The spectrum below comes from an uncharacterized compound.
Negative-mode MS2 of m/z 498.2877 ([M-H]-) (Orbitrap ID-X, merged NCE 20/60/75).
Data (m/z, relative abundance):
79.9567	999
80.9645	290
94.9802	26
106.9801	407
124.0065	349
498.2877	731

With [M-H]- as the ion type, we get M = 498.2877 + 1.0073 = 499.2950.
5 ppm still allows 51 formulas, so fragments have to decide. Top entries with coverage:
C19H42FN7O5S -0.5 ppm, 100%
C22H41N7O4S +1.8 ppm, 100%
C26H45NO6S -3.6 ppm, 100%
Both C26H45NO6S and C22H41N7O4S account for the product ions equally. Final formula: C26H45NO6S (-3.6 ppm, RDBE 5).
MS2 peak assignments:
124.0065 C2H6NO3S-, loss of C24H38O3; taurine
106.9801 C2H3O3S-, loss of C24H41NO3
80.9645 HO3S-, loss of C26H43NO3
79.9567 O3S-, loss of C26H44NO3; SO3 radical anion
With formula C26H45NO6S, the structure that explains the spectrum is O=S(=O)(O)CCNC(=O)CCC(C)C1CCC2C3C(O)CC4CC(O)CCC4(C)C3CCC12C.
Which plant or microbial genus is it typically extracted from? Homo
